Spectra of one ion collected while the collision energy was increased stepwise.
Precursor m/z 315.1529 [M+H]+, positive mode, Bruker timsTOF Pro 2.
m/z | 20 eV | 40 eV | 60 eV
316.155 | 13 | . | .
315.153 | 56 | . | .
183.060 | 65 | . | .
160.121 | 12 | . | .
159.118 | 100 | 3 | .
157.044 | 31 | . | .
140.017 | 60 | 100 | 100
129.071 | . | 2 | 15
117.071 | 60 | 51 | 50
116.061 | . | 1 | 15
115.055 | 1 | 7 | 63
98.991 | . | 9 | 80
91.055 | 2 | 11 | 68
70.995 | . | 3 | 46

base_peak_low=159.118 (C12H15+); base_peak_high=140.017 (C6H6NOS+)
fragments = 183.060 C8H11N2OS+; 159.118 C12H15+; 157.044 C6H9N2OS+; 140.017 C6H6NOS+; 129.071 C10H9+; 117.071 C9H9+; 115.055 C9H7+; 91.055 C7H7+
formula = C18H22N2OS
smiles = Cc1nc(C(=O)N2C(C)CC(c3ccccc3)C2C)c(C)s1
name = 4-(2,5-dimethyl-3-phenylpyrrolidine-1-carbonyl)-2,5-dimethyl-1,3-thiazole
